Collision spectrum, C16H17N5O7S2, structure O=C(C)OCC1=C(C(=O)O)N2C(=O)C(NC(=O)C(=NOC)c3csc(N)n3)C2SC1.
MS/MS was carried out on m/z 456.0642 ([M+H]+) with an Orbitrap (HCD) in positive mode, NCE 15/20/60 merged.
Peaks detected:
112.0214 0.16
125.0041 1.00
126.0120 0.42
127.0198 0.11
139.0325 0.18
140.0164 0.13
140.9992 0.18
144.0225 0.10
156.0228 0.19
167.0276 0.77
241.0400 0.19
324.0600 0.23
